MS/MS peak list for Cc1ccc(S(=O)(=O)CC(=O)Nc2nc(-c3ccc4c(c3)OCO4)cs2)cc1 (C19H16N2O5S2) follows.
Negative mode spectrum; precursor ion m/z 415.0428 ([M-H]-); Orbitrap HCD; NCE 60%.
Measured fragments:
63.962:999[O2S-] 78.985:921[CH3O2S-] 169.032:596[C8H9O2S-] 195.011:123[C9H7O3S-] 107.050:24[C7H7O-]
